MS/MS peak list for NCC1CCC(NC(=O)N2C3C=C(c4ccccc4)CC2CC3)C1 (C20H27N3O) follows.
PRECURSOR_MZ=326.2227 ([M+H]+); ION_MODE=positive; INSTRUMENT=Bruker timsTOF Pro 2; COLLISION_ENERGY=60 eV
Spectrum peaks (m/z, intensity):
MZ=79.0555 i=11 label=C6H7+
MZ=81.0709 i=14 label=C6H9+
MZ=91.0553 i=100 label=C7H7+
MZ=103.0552 i=7 label=C8H7+
MZ=105.0708 i=42 label=C8H9+
MZ=115.0552 i=15 label=C9H7+
MZ=127.0553 i=12 label=C10H7+
MZ=128.0631 i=76 label=C10H8+
MZ=141.0707 i=37 label=C11H9+
MZ=143.0863 i=17 label=C11H11+
MZ=153.0706 i=9 label=C12H9+
MZ=154.0784 i=18 label=C12H10+
